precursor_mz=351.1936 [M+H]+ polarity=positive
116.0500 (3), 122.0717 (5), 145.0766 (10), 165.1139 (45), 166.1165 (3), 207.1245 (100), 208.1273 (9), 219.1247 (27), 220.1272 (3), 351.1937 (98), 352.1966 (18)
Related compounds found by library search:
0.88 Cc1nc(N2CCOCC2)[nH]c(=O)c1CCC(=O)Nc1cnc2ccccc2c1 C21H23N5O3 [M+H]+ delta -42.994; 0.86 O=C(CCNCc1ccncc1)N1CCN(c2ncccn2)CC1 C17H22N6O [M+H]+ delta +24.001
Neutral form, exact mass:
350.1855
Which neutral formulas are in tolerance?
C16H31O6P (+1.4 ppm), C19H22N6O (+2.3 ppm), C11H26N8O3S (+4.2 ppm), C23H26O3 (-5.3 ppm), C14H28FN4O3P (-5.7 ppm); 41 CHNOPSFCl formulas within 10 ppm
Q: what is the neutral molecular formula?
C19H22N6O
Major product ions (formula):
219.1247 C11H15N4O+; 207.1245 C10H15N4O+; 165.1139 C8H13N4+
Output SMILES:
N#Cc1ccc(CNCCC(=O)N2CCN(c3ncccn3)CC2)cc1
MS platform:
Bruker timsTOF Pro 2
Energy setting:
20 eV
CCS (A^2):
197.3
